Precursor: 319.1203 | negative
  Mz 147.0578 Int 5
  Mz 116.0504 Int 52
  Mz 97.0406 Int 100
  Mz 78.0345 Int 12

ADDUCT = [M-H]-
CANDIDATE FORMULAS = C9H18FN8O2P (+0.4 ppm), C18H16N4O2 (+0.8 ppm), C14H21FO7 (+1.4 ppm), C18H24OS2 (+2.2 ppm); 51 CHNOPSFCl formulas within 10 ppm
FORMULA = C18H16N4O2
FRAGMENTS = 116.0504 C8H6N-, 97.0406 C4H5N2O-, 78.0345 C5H4N-
GROUPS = amide, lactam, nitrile, benzene ring, pyridine
SMILES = N#Cc1ccc(CN2CCC(NC(=O)c3ccncc3)C2=O)cc1
INSTRUMENT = Bruker timsTOF Pro 2
COLLISION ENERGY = 60 eV
CCS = 178.6
